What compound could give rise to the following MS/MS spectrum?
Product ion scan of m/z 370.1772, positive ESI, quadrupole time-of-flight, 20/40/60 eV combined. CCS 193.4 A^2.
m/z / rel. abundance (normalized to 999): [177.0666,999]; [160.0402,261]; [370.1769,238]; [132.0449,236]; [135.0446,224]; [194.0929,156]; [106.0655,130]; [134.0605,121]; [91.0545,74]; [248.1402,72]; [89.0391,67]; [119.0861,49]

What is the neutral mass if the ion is [M+H]+? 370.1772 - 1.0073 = 369.1699 Da.
Of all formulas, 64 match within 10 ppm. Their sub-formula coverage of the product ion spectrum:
C17H24FN3O5 -0.2 ppm, 100%
C13H23N9O2S +1.0 ppm, 100%
C20H23N3O4 +2.9 ppm, 100%
C15H24ClN7O2 +5.2 ppm, 100%
C14H24N7O3P +5.7 ppm, 100%
Result: C20H23N3O4 (+2.9 ppm, RDBE 11). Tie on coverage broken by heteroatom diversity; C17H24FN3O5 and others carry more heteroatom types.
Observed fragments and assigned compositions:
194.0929 C9H12N3O2+, loss of C11H12O2
177.0666 C9H9N2O2+, loss of C11H15NO2
160.0402 C9H6NO2+, loss of C11H18N2O2
132.0449 C8H6NO+, loss of C12H18N2O3
106.0655 C7H8N+, loss of C13H16N2O4
Cleaved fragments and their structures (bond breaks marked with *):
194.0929 *NC(=O)c1ccc(CNC(N)=O)cc1
177.0666 *C(=O)c1ccc(CNC(N)=O)cc1
160.0402 *C(=O)NCc1ccc(C(*)=O)cc1
106.0655 *NCc1ccc(*)cc1
The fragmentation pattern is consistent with CC(C)(CNC(=O)c1ccc(CNC(N)=O)cc1)c1ccc2c(c1)OCO2, formula C20H23N3O4.
